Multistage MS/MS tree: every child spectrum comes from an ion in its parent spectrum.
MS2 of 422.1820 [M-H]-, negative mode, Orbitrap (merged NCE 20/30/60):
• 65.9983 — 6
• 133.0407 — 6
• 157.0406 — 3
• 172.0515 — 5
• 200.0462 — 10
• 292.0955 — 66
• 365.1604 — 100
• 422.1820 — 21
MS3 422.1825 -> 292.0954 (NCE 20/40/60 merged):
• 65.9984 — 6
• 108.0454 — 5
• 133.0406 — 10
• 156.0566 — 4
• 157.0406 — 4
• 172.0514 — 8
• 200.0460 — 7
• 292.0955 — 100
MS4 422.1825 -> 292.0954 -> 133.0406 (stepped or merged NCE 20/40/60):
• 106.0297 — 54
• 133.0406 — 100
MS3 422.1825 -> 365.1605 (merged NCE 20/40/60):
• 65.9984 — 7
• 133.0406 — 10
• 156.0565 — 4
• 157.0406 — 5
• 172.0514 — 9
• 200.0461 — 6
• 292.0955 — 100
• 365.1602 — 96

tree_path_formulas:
C22H24N5O4- -(C6H12NO2)-> C16H12N4O2- -(C9H7N2O)-> C7H5N2O-
C22H24N5O4- -(C2H3NO)-> C20H21N4O3-
formula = C22H25N5O4
smiles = CNC(=O)Nc1cc(Oc2cncc(C)c2)c(-c2ccc(OCC(C)(C)O)nc2)cn1
